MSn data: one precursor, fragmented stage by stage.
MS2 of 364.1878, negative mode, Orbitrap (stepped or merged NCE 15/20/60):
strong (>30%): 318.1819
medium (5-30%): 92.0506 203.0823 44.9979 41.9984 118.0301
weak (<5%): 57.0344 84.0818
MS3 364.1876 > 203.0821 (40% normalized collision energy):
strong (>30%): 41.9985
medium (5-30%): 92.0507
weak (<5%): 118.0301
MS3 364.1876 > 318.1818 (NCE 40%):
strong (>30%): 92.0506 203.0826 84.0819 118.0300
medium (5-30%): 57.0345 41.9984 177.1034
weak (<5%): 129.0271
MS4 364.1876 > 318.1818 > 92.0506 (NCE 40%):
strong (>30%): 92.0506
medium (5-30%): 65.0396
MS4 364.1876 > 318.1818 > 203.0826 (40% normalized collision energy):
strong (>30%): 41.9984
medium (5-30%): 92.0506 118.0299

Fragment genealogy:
C18H26N3O5- -(C7H15NO3)-> C11H11N2O2-
C18H26N3O5- -(CH2O2)-> C17H24N3O3- -(C11H18N2O3)-> C6H6N-
C18H26N3O5- -(CH2O2)-> C17H24N3O3- -(C6H13NO)-> C11H11N2O2-
ADDUCT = [M+HCOO]-
FORMULA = C17H25N3O3
SMILES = CCCNC(=O)c1cccc(NC(=O)N2CCOCC(C)C2)c1
